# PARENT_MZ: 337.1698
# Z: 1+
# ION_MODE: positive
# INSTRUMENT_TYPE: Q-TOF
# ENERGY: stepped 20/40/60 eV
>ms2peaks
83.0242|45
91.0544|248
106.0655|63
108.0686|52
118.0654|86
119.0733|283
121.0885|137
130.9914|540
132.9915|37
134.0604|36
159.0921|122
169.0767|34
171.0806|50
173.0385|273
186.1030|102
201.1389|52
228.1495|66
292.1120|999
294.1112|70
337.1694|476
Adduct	[M+H]+
Neutral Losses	C2H7N (dimethylamine or ethylamine) to 292.1120
Formula	C16H24N4O2S
Smiles	Cc1ccc(CN(C)C)cc1NS(=O)(=O)c1cnn(C(C)C)c1
